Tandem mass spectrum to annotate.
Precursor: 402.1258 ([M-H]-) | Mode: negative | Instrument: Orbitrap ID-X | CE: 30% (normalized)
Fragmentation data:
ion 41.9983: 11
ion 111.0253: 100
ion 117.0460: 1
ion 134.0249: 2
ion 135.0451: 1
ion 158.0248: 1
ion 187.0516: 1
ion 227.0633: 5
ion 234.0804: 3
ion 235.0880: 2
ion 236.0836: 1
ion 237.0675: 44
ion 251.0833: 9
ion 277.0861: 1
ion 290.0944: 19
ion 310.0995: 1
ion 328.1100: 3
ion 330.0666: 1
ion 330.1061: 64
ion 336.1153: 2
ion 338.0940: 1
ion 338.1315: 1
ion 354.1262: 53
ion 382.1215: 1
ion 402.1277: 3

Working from [M-H]-: M = 402.1258 + 1.0073 = 403.1331 Da.
77 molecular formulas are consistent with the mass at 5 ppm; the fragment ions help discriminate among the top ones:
C23H18FN3O3 -0.4 ppm, 100%
C14H20F2N7O3P -0.6 ppm, 100%
C15H20ClF2N7O2 -1.1 ppm, 100%
C15H22FN5O5S +1.3 ppm, 100%
C18H19ClFN7O +1.8 ppm, 100%
Result: C23H18FN3O3 (-0.4 ppm, RDBE 16). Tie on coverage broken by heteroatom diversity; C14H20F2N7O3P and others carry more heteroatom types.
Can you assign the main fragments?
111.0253 C6H4FO-, loss of C17H13N3O2
41.9983 CNO-, loss of C22H17FN2O2; cyanate
Give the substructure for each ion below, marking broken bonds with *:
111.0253 *Oc1ccccc1F
The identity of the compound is CC(Oc1ccccc1F)C(=O)Nc1ccc(-c2nc(-c3ccccc3)no2)cc1, formula C23H18FN3O3.
